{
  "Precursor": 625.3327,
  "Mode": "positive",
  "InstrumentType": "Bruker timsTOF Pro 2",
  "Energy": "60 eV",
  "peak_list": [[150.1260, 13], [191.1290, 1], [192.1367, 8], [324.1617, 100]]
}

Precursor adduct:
[2M+Na]+
Formula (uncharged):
C15H27NO3S
Formula, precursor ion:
C30H54N2NaO6S2+
Identify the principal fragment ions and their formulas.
192.1367 C10H19NNaO+; 150.1260 C8H17NNa+
Elucidated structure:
CC1CCC(NC(=O)CS(=O)(=O)C2CCCC2)C(C)C1
